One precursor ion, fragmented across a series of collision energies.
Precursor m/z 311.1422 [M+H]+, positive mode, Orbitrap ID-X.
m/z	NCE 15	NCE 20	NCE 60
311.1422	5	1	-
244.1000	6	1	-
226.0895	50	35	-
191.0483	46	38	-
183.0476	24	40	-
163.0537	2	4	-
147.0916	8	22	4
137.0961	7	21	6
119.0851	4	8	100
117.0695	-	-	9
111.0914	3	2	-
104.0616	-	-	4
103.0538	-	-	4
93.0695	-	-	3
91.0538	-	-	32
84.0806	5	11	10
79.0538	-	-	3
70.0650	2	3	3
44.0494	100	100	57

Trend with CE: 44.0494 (C2H6N+) dominant early, 119.0851 (C9H11+) dominant late.
1. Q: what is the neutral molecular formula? C15H22N2O3S
2. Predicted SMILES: Cc1cc(C)c(S(=O)(=O)N(C)CC(=O)NC2CC2)c(C)c1
